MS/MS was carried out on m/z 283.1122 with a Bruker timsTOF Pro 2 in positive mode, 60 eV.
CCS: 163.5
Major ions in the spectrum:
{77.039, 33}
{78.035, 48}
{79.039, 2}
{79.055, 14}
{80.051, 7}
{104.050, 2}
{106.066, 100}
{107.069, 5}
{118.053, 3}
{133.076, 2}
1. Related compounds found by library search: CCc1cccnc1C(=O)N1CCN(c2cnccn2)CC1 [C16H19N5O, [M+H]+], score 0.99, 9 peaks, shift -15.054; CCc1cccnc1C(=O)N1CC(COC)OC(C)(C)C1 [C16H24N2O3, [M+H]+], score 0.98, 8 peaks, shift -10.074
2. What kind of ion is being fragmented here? [M+H]+
3. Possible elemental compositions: C13H15F5O (+2.2 ppm), C13H18N2O3S (+3.9 ppm), C12H21Cl2FN2 (-5.9 ppm), C16H14F4 (+6.2 ppm); 30 CHNOPSFCl formulas within 10 ppm
4. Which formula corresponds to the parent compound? C13H18N2O3S
5. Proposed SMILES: CCc1cccnc1C(=O)NC1CCCS(=O)(=O)C1
